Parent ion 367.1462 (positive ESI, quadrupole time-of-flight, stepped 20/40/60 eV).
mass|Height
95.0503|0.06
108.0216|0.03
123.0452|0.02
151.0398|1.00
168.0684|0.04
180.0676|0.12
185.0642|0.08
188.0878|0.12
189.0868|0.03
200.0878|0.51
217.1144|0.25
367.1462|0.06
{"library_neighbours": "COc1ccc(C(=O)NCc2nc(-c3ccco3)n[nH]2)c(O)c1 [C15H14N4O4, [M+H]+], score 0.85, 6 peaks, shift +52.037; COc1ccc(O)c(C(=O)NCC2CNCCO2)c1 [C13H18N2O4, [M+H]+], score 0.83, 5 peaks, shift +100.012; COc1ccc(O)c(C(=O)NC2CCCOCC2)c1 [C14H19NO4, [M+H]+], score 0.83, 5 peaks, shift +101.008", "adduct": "[M+H]+", "formula": "C21H19FN2O3", "smiles": "COc1ccc(C(=O)N2CC=C(c3c[nH]c4cc(F)ccc34)CC2)c(O)c1"}
